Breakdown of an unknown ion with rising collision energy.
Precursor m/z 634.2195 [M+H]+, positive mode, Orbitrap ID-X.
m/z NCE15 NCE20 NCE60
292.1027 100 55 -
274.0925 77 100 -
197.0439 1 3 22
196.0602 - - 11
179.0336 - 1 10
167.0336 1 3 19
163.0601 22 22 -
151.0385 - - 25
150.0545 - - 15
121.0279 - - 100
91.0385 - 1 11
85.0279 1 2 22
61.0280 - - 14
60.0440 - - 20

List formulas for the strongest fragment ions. 292.1027 C11H18NO8+; 274.0925 C11H16NO7+; 197.0439 C9H9O5+; 196.0602 C9H10NO4+; 167.0336 C8H7O4+; 163.0601 C6H11O5+; 150.0545 C8H8NO2+; 91.0385 C3H7O3+. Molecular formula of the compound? C23H39NO19. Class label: Lipids and lipid-like molecules > Fatty Acyls. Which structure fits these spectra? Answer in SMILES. CC(=O)NC1C(O)CC(OC2C(O)C(CO)OC(OC(C(O)CO)C(O)C(O)C=O)C2O)(C(=O)O)OC1C(O)C(O)CO. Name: 3'-Sialyllactose.
